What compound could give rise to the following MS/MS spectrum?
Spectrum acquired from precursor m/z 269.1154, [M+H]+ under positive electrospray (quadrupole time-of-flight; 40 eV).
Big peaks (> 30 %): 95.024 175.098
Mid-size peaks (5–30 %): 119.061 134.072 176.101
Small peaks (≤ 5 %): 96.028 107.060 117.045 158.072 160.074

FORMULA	C13H12N6O
SMILES	Cn1cnc(-c2cccc(NC(=O)c3cc[nH]n3)c2)n1
